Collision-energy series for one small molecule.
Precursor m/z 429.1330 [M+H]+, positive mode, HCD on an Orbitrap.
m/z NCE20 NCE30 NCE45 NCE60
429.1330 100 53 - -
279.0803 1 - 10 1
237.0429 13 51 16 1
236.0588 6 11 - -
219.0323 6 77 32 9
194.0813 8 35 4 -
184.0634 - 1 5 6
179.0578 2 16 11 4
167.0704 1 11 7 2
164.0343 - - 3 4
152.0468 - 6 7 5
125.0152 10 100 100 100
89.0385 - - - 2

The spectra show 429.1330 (C21H22ClN4O4+) as the strongest signal at low energy, with 125.0152 (C7H6Cl+) taking its place at high energy.
FRAGMENTS	236.0588 C11H11ClN3O+; 219.0323 C11H8ClN2O+; 194.0813 C10H12NO3+; 167.0704 C9H11O3+; 125.0152 C7H6Cl+
FORMULA	C21H21ClN4O4
SMILES	O=C(NN=Cc1ccc(OC)c(OC)c1OC)c1ccn(Cc2ccc(Cl)cc2)n1
